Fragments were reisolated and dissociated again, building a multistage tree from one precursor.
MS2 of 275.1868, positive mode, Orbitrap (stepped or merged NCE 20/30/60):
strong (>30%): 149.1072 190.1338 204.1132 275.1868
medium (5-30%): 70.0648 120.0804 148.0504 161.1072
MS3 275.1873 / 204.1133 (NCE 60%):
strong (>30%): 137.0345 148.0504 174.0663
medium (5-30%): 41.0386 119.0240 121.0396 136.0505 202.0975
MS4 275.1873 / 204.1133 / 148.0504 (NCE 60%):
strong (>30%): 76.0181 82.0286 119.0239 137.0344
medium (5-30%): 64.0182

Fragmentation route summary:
C15H23N4O+, minus C4H9N gives C11H14N3O+, minus C4H8 gives C7H6N3O+
Q: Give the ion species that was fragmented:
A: [M+H]+
Q: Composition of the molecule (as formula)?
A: C15H22N4O
Q: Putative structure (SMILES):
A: C=CCNC(=O)CN1CCc2ccnc(N(C)C)c2C1
